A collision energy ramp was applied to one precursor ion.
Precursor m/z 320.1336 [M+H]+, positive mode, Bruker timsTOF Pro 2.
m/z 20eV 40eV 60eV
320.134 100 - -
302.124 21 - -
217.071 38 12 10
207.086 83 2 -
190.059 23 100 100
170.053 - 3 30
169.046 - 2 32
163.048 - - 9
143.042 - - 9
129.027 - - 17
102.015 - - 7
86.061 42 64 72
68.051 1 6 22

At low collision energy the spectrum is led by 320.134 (C12H17F3N5O2+); at high energy, 190.059 (C7H7F3N3+) takes over.
- Based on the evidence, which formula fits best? C12H16F3N5O2
- Propose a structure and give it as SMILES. c1cnc(NCCNC(=O)C2CC(O)CN2)nc1C(F)(F)F
